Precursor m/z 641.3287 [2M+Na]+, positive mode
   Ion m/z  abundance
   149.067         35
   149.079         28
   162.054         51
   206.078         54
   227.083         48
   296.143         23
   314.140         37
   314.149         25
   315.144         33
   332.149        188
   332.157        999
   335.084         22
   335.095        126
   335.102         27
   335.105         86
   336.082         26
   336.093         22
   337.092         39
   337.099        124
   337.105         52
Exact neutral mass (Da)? 309.1689
Write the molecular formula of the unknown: C15H23N3O4
Ion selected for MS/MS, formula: C30H46N6NaO8+
MS2 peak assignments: 206.078 C9H13NNaO3+, 162.054 C9H8NO2+
Output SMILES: CC(C)c1noc(CC2(O)CCCN(C(=O)C3(O)CC3)C2)n1
Which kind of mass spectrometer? Bruker timsTOF Pro 2
CE: 20/40/60 eV combined
CCS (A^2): 237.4
